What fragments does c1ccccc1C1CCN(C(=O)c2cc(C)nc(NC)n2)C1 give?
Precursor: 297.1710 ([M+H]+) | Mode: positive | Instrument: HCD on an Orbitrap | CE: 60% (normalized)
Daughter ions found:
# large
95.060 122.071 81.044
# medium
91.054 68.049
# small
54.034 129.070 131.085
